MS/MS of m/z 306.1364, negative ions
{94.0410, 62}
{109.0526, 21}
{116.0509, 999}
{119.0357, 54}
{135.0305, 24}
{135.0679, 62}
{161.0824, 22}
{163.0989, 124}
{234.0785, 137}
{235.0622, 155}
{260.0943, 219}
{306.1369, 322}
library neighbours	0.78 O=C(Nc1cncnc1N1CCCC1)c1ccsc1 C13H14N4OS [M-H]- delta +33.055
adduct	[M-H]-
candidate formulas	C17H17N5O (+1.2 ppm), C17H25NS2 (+2.7 ppm), C10H22N5O4P (+8.9 ppm); 25 CHNOPSFCl formulas within 10 ppm
formula	C17H17N5O
fragments	260.0943 C15H10N5-, 235.0622 C13H7N4O-, 234.0785 C13H8N5-, 163.0989 C8H11N4-, 135.0679 C6H7N4-, 119.0357 C5H3N4-, 116.0509 C8H6N-, 94.0410 C4H4N3-
smiles	O=C(Nc1cncnc1N1CCCC1)c1cccc2cc[nH]c12
instrument	Bruker timsTOF Pro 2
collision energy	40 eV
ccs	172.4
